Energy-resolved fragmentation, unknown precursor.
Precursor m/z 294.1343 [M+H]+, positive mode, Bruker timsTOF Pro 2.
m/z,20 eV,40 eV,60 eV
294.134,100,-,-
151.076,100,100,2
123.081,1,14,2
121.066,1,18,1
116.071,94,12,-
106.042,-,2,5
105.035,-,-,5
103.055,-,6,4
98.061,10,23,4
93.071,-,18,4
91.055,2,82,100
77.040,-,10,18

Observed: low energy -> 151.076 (C9H11O2+) base peak; high energy -> 91.055 (C7H7+) base peak.
Fragments	151.076 C9H11O2+, 123.081 C8H11O+, 121.066 C8H9O+, 116.071 C5H10NO2+, 98.061 C5H8NO+, 93.071 C7H9+, 91.055 C7H7+, 77.040 C6H5+
Formula	C15H19NO5
Smiles	COc1cccc(OC)c1CC(=O)N1CCC(C(=O)O)C1
